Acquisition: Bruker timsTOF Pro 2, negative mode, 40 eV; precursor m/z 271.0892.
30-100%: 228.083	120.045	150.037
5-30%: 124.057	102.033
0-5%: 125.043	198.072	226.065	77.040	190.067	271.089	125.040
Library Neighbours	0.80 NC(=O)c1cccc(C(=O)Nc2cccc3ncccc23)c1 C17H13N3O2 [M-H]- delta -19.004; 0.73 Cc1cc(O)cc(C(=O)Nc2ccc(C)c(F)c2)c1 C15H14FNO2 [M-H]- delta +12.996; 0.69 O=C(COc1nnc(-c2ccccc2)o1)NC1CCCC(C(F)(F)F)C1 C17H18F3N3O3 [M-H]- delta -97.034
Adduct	[M-H]-
Formula	C15H13FN2O2
Smiles	Cc1ccc(NC(=O)c2cccc(C(N)=O)c2)cc1F
